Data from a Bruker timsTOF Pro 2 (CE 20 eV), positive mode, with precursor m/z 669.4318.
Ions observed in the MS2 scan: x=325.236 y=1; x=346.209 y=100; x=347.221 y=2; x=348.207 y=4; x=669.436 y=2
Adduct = [2M+Na]+
Neutral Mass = 323.2209
Formula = C17H29N3O3
Precursor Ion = C34H58N6NaO6+
